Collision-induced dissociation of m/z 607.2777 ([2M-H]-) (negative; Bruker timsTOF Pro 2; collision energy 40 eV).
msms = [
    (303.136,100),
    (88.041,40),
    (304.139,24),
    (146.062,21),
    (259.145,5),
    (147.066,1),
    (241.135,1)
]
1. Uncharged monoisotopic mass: 304.1423
2. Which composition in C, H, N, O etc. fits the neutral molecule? C16H20N2O4
3. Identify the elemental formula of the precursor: C32H39N4O8-
4. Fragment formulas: 303.136 C16H19N2O4-; 259.145 C15H19N2O2-; 146.062 C9H8NO-; 88.041 C3H6NO2-
5. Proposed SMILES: c12ccccc1CCC(=O)N2CCCC(=O)N(C)CC(=O)O
